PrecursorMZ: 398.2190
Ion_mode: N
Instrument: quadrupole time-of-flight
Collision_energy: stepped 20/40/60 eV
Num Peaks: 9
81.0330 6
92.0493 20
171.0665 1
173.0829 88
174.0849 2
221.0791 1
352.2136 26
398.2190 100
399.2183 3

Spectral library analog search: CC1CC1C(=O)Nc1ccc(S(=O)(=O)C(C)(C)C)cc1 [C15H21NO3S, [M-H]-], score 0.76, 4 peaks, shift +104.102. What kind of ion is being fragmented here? [M+HCOO]-. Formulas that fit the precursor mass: C12H31N7O3S (-0.3 ppm), C20H27N5O (-2.2 ppm), C17H33F2NO2S (+2.2 ppm); 22 CHNOPSFCl formulas within 10 ppm. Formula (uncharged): C20H27N5O. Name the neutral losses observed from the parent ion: CH2O2 (formic acid from the adduct) to 352.2136. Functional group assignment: urea, benzene ring. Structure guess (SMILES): CC1(C)C2CCC1(C)C(NC(=O)NCc1nncn1-c1ccccc1)C2.
